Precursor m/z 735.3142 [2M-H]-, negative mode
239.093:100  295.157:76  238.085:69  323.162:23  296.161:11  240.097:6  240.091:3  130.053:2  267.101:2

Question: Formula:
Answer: C18H20N6O3
Question: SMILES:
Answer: c1(NC(=O)c2cc(C)n(C(C)(C)C)n2)cccc(-n2cc(C(=O)O)nn2)c1
Question: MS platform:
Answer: Bruker timsTOF Pro 2
Question: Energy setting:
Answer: 60 eV
Question: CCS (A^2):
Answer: 279.8
